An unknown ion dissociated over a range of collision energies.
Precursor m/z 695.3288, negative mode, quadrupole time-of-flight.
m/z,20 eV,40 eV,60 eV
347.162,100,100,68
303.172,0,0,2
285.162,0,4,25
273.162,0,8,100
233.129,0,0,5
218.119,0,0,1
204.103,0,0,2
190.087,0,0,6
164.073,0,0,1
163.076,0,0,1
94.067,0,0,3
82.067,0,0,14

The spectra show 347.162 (C18H23N2O5-) as the strongest signal at low energy, with 273.162 (C16H21N2O2-) taking its place at high energy.
ADDUCT: [2M-H]-
FRAGMENTS: 347.162 C18H23N2O5-; 285.162 C17H21N2O2-; 273.162 C16H21N2O2-; 82.067 C5H8N-
FORMULA: C18H24N2O5
SMILES: COCc1ccc(C(=O)N2CCN(C3(C(=O)O)CCOC3)CC2)cc1
